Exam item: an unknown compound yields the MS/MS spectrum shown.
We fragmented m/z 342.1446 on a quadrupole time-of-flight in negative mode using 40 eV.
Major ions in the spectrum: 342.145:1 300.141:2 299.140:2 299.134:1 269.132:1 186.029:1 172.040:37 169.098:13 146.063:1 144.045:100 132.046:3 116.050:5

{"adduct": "[M-H]-", "formula": "C18H21N3O4", "smiles": "NC(=O)C12CCOCC1CN(C(=O)CN1C(=O)Cc3ccccc31)C2"}
